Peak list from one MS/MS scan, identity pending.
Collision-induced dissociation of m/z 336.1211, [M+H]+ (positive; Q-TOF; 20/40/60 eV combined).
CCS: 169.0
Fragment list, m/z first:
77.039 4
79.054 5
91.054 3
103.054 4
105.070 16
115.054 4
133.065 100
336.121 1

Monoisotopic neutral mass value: 335.1133. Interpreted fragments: 133.065 C9H9O+; 115.054 C9H7+; 105.070 C8H9+; 103.054 C8H7+; 79.054 C6H7+. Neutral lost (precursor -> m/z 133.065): C9H8F3NO. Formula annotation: C18H16F3NO2. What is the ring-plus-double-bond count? 10. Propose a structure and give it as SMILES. O=C(CC1OCCc2ccccc21)Nc1ccccc1C(F)(F)F.
